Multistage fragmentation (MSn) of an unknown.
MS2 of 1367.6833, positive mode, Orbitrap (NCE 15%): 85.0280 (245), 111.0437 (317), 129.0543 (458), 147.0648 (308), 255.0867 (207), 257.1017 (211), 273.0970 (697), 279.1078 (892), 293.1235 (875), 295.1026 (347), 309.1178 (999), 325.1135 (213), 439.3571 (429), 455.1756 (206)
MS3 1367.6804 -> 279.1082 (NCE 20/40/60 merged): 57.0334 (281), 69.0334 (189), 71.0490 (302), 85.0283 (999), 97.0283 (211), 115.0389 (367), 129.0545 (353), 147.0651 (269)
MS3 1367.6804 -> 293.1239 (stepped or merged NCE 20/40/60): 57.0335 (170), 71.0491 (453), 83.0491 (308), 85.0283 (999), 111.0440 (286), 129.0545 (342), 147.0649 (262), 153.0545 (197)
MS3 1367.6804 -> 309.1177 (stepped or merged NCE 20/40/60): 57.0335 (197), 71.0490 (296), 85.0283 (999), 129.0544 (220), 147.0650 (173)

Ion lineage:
C65H107O30+ -(C54H88O22)-> C11H19O8+
C65H107O30+ -(C53H86O22)-> C12H21O8+
C65H107O30+ -(C53H86O21)-> C12H21O9+
adduct: [M+H]+
formula: C65H106O30
np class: Terpenoids > Triterpenoids > Oleanane triterpenoids
smiles: CC1OC(OC2C(CO)OC(OCC3OC(OC(=O)C45CCC(C)(C)CC4C4=CCC6C7(C)CCC(OC8OCC(OC9OC(CO)C(O)C(O)C9O)C(O)C8OC8OC(C)C(O)C(O)C8O)C(C)(C)C7CCC6(C)C4(C)CC5)C(O)C(O)C3O)C(O)C2O)C(O)C(O)C1O
name: Hederacolchiside E
main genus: Hedera
